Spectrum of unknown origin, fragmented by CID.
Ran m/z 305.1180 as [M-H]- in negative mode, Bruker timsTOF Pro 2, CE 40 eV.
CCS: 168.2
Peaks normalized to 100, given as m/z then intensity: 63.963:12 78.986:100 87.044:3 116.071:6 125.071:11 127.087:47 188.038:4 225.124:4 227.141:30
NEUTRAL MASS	306.1249
PRECURSOR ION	C12H21N2O5S-
FRAGMENTS	227.141 C11H19N2O3-, 225.124 C11H17N2O3-, 188.038 C7H10NO3S-, 127.087 C6H11N2O-, 125.071 C6H9N2O-, 116.071 C5H10NO2-, 78.986 CH3O2S-, 63.963 O2S-
FORMULA	C12H22N2O5S
RDBE	3
GROUPS	carboxylic acid; amide; sulfonamide; piperidine
SMILES	CC(C)(CNC(=O)C1CCCCN1S(C)(=O)=O)C(=O)O
NAME	3-[(1-methanesulfonylpiperidin-2-yl)formamido]-2,2-dimethylpropanoic acid
